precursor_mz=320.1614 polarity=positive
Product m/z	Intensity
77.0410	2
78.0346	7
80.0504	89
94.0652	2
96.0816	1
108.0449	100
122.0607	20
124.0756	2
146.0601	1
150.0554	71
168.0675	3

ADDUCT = [M+H]+
FORMULA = C16H21N3O4
PRECURSOR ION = C16H22N3O4+
FRAGMENTS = 150.0554 C8H8NO2+, 122.0607 C7H8NO+, 108.0449 C6H6NO+, 80.0504 C5H6N+, 78.0346 C5H4N+
GROUPS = amide, pyrrolidine
SMILES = Cc1oc(C2CC2)nc1C(=O)N1CC2COCCC2(C(N)=O)C1
INSTRUMENT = Bruker timsTOF Pro 2
COLLISION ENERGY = 60 eV
CCS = 174.1
